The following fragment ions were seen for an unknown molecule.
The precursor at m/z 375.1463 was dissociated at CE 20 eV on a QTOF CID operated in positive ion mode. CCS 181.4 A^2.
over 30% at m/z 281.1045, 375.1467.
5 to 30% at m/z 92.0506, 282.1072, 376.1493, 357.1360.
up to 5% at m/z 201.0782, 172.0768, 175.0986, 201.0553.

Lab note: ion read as [M+H]+, so M = 375.1463 - 1.0073 = 374.1390 Da.
How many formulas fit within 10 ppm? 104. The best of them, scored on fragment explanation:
C18H19FN4O4 0.0 ppm, 96%
C14H18N10OS +1.2 ppm, 96%
C19H23N2O4P -1.4 ppm, 96%
C20H23ClN2O3 -1.9 ppm, 96%
C21H18N4O3 +3.0 ppm, 96%
Rather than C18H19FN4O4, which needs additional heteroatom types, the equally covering C21H18N4O3 is selected (+3.0 ppm, RDBE 15).
Explaining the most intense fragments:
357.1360 C21H17N4O2+, loss of water (H2O)
281.1045 C15H13N4O2+, loss of C6H6O
201.0782 C10H9N4O+, loss of C11H10O2
172.0768 C11H10NO+, loss of C10H9N3O2
92.0506 C6H6N+, loss of C15H13N3O3
Cleavage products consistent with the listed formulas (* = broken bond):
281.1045 *Cc1ccoc1C(=O)Nc1ccn(Cc2cccnc2)n1
201.0782 *C(=O)Nc1ccn(Cc2cccnc2)n1
92.0506 *Cc1cccnc1
Match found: C21H18N4O3 / O=C(Nc1ccn(Cc2cccnc2)n1)c1occc1COc1ccccc1
